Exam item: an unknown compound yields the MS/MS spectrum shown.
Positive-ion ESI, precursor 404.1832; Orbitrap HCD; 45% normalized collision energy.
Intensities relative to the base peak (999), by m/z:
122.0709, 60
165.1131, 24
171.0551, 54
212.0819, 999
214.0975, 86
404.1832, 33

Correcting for [M+H]+, the parent compound comes out at 404.1832 - 1.0073 = 403.1759 Da.
Entry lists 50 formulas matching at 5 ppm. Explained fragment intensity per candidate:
C21H21N7O2 +0.6 ppm, 100%
C15H27Cl2N9 -1.8 ppm, 100%
C18H25ClF3N5 +2.1 ppm, 100%
Coverage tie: C21H21N7O2 and C15H27Cl2N9. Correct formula C21H21N7O2, mass error +0.6 ppm, RDBE 15.
Fragments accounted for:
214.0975 C12H12N3O+, loss of C9H10N4O
212.0819 C12H10N3O+, loss of C9H12N4O
171.0551 C10H7N2O+, loss of C11H15N5O
122.0709 C6H8N3+, loss of C15H14N4O2
Fragment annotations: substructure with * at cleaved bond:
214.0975 *Cn1ccc2ccc(-c3nnc(C)o3)cc21
212.0819 *Cn1ccc2ccc(-c3nnc(C)o3)cc21
Result: 2-[6-(5-METHYL-1,3,4-OXADIAZOL-2-YL)-1H-INDOL-1-YL]-1-[4-(PYRIMIDIN-2-YL)PIPERAZIN-1-YL]ETHAN-1-ONE | C21H21N7O2 | Cc1nnc(-c2ccc3ccn(CC(=O)N4CCN(c5ncccn5)CC4)c3c2)o1
